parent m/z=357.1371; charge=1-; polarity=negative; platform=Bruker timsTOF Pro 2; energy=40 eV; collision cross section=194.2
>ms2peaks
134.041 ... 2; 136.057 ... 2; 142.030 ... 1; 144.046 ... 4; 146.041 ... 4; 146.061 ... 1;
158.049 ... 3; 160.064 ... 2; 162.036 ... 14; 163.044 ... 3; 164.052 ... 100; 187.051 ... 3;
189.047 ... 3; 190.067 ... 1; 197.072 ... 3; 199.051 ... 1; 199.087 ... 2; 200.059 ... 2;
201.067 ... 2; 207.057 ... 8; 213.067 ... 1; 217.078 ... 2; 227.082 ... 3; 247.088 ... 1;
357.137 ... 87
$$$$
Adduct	[M-H]-
Formula	C18H19FN4O3
Smiles	Cn1cc(C2OCCC2NC(=O)c2cc3c(cc2F)NC(=O)CC3)cn1
